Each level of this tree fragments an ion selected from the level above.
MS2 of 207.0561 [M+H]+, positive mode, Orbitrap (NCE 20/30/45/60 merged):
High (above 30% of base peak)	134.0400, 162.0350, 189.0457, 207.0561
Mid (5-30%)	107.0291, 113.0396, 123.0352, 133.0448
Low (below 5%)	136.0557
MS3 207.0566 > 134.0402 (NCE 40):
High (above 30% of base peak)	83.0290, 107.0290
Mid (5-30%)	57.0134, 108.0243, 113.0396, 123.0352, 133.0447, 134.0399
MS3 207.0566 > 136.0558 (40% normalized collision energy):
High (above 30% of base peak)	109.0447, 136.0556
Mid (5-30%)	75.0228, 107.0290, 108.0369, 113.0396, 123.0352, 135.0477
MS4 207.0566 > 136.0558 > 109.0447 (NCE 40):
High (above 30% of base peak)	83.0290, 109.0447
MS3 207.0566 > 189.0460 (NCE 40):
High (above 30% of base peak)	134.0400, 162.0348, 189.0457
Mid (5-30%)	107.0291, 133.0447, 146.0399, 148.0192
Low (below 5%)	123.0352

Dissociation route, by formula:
C10H8FN2O2+ -(H2O)-> C10H6FN2O+
1. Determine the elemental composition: C10H7FN2O2
2. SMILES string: O=C(O)c1cn[nH]c1-c1ccc(F)cc1
3. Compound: 3-(4-fluorophenyl)-1H-pyrazole-4-carboxylic acid
